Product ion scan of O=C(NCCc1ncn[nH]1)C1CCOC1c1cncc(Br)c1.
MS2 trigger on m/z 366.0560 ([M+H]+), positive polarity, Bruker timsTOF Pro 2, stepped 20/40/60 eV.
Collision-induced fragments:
HIGH:
366.057 [C14H17BrN5O2+]; 230.000; 228.003 [C9H11BrNO+]; 139.062 [C5H7N4O+]; 96.056 [C4H6N3+]
MID:
197.991 [C8H9BrN+]; 197.973; 196.984 [C8H8BrN+]; 195.980; 195.976 [C8H7BrN+]; 130.065 [C9H8N+]; 113.083 [C4H9N4+]; 69.033 [C4H5O+]
LOW:
194.968 [C8H6BrN+]; 163.102
